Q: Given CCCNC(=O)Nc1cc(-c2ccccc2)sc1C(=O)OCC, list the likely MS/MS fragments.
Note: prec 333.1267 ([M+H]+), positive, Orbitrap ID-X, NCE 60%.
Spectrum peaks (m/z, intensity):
strong (>30%): 130.0649 202.0321 [C11H8NOS+]
medium (5-30%): 147.0261 174.0371 [C10H8NS+] 228.0116 [C12H6NO2S+]
weak (<5%): 83.9900
